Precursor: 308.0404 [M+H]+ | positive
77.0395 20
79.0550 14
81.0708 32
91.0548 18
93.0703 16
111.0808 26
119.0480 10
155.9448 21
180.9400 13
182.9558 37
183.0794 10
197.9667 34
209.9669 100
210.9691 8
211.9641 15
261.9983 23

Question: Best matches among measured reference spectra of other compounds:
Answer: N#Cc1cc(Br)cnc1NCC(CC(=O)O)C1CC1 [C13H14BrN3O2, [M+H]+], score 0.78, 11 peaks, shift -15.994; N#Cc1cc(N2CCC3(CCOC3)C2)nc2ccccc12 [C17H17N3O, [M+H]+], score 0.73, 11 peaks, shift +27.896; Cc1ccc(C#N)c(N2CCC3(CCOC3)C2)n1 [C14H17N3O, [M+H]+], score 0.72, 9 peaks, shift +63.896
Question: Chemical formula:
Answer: C13H14BrN3O
Question: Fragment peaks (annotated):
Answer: 209.9669 C7H5BrN3+; 197.9667 C6H5BrN3+; 182.9558 C6H4BrN2+
Question: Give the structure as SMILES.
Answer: N#Cc1cc(Br)cnc1NC1CC12CCOCC2
Question: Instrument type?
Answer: Bruker timsTOF Pro 2
Question: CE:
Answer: 40 eV
